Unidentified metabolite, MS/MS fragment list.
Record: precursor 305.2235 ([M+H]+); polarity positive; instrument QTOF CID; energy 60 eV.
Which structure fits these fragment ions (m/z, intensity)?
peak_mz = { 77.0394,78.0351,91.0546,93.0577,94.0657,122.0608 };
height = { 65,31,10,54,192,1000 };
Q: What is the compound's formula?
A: C18H28N2O2
Q: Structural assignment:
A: Cc1ccn(C)c1C(=O)N1CCCC1C1CCCCC1(C)O
